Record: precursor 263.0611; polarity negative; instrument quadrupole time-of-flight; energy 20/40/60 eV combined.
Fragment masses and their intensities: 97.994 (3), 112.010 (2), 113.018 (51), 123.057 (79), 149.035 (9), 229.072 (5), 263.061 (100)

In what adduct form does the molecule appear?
[M-H]-
So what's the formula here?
C11H12N4O2S
Write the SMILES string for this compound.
Cc1cnc(NC(=O)c2c(C)c(C)n[nH]c2=O)s1
What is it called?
5,6-dimethyl-N-(5-methyl-1,3-thiazol-2-yl)-3-oxo-2,3-dihydropyridazine-4-carboxamide
